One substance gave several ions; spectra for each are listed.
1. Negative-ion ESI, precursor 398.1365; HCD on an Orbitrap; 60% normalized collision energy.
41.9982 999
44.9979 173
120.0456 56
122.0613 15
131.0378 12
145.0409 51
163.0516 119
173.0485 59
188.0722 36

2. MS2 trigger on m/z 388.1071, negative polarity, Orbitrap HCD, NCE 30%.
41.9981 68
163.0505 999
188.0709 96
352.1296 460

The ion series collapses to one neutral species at 353.1383 from 398.1365 as [M+HCOO]-, 353.1377 from 388.1071 as [M+Cl]-.
{"formula": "C19H19N3O4", "fragments": "from the [M+Cl]- precursor, 352.1296 C19H18N3O4-, 188.0709 C11H10NO2-, 163.0505 C8H7N2O2-, 41.9981 CNO-", "smiles": "COc1cccc(N2CC(NC(=O)c3cccc(C(N)=O)c3)CC2=O)c1"}
